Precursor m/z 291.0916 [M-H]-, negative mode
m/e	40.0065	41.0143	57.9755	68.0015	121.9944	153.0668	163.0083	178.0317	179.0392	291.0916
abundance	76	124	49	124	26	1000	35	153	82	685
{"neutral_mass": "292.0994", "candidate_formulas": "C13H16N4O2S (-1.8 ppm), C11H10F2N8 (-2.6 ppm), C14H22Cl2O2 (-2.8 ppm); 21 CHNOPSFCl formulas within 5 ppm", "formula": "C13H16N4O2S", "precursor_ion": "C13H15N4O2S-", "fragments": "179.0392 C7H7N4S-; 178.0317 C7H6N4S-; 163.0083 C6H3N4S-", "rdbe": "8", "smiles": "Cn1cc(-c2csc(NC(=O)C3CCOCC3)n2)cn1", "instrument": "Orbitrap ID-X, MSn scans merged into one pseudo-MS2", "collision_energy": "stepped or merged NCE 20/40/45/60"}
